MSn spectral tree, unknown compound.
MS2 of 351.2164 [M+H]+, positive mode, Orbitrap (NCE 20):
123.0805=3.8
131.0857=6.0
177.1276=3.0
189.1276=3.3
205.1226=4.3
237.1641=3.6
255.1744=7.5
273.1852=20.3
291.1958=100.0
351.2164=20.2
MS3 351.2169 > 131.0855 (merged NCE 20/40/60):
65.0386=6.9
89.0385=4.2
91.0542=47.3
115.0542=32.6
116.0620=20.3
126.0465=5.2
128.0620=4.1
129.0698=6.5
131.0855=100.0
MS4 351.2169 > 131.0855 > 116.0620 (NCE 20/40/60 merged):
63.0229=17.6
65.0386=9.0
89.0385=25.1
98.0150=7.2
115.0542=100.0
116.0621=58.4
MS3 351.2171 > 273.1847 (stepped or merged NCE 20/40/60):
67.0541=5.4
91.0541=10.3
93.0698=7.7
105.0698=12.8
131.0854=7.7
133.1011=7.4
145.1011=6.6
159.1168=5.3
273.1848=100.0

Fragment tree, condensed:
C20H31O5+ -(C10H20O5)-> C10H11+ -(CH3)-> C9H8+
C20H31O5+ -(C2H6O3)-> C18H25O2+
- Give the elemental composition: C20H30O5
- Which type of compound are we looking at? Fatty acids and conjugates
- Molecular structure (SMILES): CCC=CCC1=C(CCCCC(CCC(=O)O)OC(C)=O)CCC1=O
- Library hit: 4-acetyloxy-8-(3-oxo-2-pent-2-enylcyclopenten-1-yl)octanoic acid
